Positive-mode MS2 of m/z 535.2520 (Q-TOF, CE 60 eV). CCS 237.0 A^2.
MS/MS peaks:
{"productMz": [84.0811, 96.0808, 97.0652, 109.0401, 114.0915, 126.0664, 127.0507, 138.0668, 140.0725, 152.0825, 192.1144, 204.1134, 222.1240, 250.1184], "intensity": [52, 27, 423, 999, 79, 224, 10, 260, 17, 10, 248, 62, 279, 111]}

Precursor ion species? [2M+H]+. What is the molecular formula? C12H17N3O4. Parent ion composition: C24H35N6O8+. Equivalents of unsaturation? 6. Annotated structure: Cc1cc(C(=O)NCC2(C(=O)O)CCOCC2)n[nH]1.
